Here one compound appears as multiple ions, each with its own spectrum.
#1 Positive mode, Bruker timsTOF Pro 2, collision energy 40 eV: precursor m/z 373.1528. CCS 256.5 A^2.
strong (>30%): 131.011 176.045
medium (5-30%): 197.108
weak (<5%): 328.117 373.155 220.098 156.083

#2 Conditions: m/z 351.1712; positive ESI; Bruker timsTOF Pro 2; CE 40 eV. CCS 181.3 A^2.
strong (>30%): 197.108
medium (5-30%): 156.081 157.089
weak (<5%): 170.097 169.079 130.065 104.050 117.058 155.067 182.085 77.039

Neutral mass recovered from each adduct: 350.1636 from 373.1528 as [M+Na]+, 350.1639 from 351.1712 as [M+H]+.
{"formula": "C21H22N2O3", "fragments": "from the [M+Na]+ precursor, 328.117 C19H17N2NaO2+, 197.108 C13H13N2+, 131.011 C6H4NaO2+", "smiles": "OCCOc1ccccc1OCc1nn(-c2ccccc2)c2c1CCC2"}
